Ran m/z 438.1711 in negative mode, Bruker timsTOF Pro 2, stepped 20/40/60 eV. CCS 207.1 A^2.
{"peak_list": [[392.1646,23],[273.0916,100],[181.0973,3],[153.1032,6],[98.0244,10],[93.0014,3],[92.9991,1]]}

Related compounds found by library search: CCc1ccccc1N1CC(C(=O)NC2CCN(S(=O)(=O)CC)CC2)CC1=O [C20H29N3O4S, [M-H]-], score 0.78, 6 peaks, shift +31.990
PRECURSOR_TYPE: [M+HCOO]-
Neutral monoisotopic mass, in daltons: 393.1722
What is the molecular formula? C19H27N3O4S
What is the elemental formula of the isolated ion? C20H28N3O6S-
Major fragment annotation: 392.1646 C19H26N3O4S-, 273.0916 C11H17N2O4S-, 181.0973 C9H13N2O2-, 153.1032 C8H13N2O-, 98.0244 C4H4NO2-
Rings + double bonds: 8
Write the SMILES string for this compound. S(=O)(=O)(CC)N1CCC(NC(=O)C2CC(=O)N(c3ccc(C)cc3)C2)CC1
Which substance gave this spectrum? N-[1-(ethanesulfonyl)piperidin-4-yl]-1-(4-methylphenyl)-5-oxopyrrolidine-3-carboxamide
